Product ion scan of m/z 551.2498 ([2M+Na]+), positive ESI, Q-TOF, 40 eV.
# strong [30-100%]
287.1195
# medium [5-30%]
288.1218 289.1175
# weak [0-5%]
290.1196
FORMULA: C14H20N2OS
PRECURSOR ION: C28H40N4NaO2S2+
